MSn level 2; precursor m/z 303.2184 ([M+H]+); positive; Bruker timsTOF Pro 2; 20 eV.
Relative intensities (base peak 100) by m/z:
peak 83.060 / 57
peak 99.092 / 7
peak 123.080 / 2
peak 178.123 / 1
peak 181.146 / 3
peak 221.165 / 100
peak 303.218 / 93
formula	C17H26N4O
smiles	CN1CCN(C(=O)CC2=CCCCC2)CC1c1nccn1C
